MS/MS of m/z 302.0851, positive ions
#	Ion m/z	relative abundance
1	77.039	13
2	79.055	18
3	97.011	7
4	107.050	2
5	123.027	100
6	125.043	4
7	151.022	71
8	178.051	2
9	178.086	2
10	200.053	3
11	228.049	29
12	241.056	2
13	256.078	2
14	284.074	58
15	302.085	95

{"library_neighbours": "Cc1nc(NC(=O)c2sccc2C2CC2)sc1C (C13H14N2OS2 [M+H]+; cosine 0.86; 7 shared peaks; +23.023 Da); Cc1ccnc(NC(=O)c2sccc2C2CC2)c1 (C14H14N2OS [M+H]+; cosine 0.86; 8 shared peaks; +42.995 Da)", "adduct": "[M+H]+", "candidate_formulas": "C16H15NO3S (+1.9 ppm), C14H17F2NS2 (+2.6 ppm), C10H20ClNO5S (+9.1 ppm), C14H14F3NOS (+10.0 ppm); 45 CHNOPSFCl formulas within 10 ppm", "formula": "C16H15NO3S", "fragments": "284.074 C16H14NO2S+, 228.049 C13H10NOS+, 151.022 C8H7OS+, 123.027 C7H7S+, 79.055 C6H7+", "rdbe": "10", "smiles": "C1CC1c1ccsc1C(=O)Nc1cc(C(=O)O)ccc1C", "instrument": "Bruker timsTOF Pro 2", "collision_energy": "stepped 20/40/60 eV", "ccs": "168.7"}
